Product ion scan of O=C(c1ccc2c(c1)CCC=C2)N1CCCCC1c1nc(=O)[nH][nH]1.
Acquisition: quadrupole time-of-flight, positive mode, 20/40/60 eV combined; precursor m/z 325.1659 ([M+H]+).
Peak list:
(127.0550,9.9) (C10H7+)
(128.0625,25.9) (C10H8+)
(129.0702,16.5) (C10H9+)
(157.0660,100.0) (C11H9O+)
(325.1671,10.5) (C18H21N4O2+)
